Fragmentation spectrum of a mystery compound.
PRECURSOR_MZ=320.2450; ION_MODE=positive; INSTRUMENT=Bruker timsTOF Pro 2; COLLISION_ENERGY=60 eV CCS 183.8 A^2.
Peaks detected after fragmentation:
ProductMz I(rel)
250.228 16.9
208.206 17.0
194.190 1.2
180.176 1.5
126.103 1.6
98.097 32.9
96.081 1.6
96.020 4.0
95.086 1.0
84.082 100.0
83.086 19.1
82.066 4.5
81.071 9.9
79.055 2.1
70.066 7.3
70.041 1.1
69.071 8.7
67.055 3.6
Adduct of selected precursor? [M+H]+
Give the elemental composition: C17H29N5O
Proposed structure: NC(=O)c1ncn(C2CCCN(CCCC3CCCCC3)C2)n1
